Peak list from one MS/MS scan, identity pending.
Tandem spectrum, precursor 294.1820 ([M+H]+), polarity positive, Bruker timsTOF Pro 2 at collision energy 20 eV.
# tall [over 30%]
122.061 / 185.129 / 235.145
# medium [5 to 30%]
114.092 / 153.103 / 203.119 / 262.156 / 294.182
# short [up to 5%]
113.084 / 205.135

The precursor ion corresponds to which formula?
C15H24N3O3+
Which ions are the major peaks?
235.145 C13H19N2O2+; 185.129 C9H17N2O2+; 122.061 C7H8NO+
Which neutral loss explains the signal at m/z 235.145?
C2H5NO
Write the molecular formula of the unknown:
C15H23N3O3
Rings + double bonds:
6
SMILES:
CNC(=O)C1(COC)CCCN1Cc1ncc(C2CC2)o1
